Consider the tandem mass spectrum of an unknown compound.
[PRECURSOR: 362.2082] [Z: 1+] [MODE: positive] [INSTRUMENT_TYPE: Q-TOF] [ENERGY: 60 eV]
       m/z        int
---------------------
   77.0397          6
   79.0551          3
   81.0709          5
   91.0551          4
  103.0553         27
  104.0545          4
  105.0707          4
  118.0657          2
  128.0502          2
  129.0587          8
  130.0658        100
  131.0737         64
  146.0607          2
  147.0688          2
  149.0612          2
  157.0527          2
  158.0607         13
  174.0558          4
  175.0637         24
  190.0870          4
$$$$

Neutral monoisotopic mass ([M+H]+): 362.2082 - 1.0073 = 361.2009 Da
Elemental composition C19H27N3O4 (+2.1 ppm, RDBE 8), picked from 36 formulas within 10 ppm.
Observed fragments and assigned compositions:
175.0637 C10H9NO2+, loss of C9H19N2O2
174.0558 C10H8NO2+, loss of C9H20N2O2
158.0607 C10H8NO+, loss of C9H20N2O3
131.0737 C9H9N+, loss of C10H19N2O4
130.0658 C9H8N+, loss of C10H20N2O4
129.0587 C9H7N+, loss of C10H21N2O4
103.0553 C8H7+, loss of C11H21N3O4
81.0709 C6H9+, loss of C13H19N3O4
77.0397 C6H5+, loss of C13H23N3O4
Fragment-to-structure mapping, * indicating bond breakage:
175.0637 *c1ccc(C(=O)OC)c(C2CC2)n1
174.0558 *c1ccc(C(=O)OC)c(C2CC2)n1
158.0607 *Cc1ccc(C(*)=O)c(C2CC2)n1
131.0737 *Cc1ccc(*)c(C2CC2)n1
Identified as COC(=O)c1ccc(CNC(=O)NC2CCCCC2OC)nc1C1CC1 (molecular formula C19H27N3O4).
